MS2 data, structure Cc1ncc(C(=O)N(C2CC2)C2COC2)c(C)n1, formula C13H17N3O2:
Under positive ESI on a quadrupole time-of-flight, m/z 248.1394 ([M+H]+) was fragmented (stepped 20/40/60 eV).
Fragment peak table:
# High
135.0562 [C7H7N2O+], 248.1399 [C13H18N3O2+]
# Mid
80.0507 [C5H6N+], 94.0298 [C5H4NO+], 107.0612 [C6H7N2+], 137.0718 [C7H9N2O+]
# Low
108.0817 [C7H10N+], 121.0767, 176.0823 [C9H10N3O+], 177.1026, 190.0968 [C10H12N3O+], 207.1135, 218.1290 [C12H16N3O+], 220.1088 [C11H14N3O2+]
